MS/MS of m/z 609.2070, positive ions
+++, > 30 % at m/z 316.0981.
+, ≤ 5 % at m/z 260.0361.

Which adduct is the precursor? [2M+Na]+. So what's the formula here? C15H19NO3S. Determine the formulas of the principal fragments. 316.0981 C15H19NNaO3S+. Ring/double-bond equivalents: 7. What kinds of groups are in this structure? methoxy, sulfonamide, benzene ring. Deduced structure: COc1ccc(S(=O)(=O)NC(C)(C)C)c2ccccc12. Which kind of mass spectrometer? Bruker timsTOF Pro 2. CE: 40 eV. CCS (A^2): 241.9.
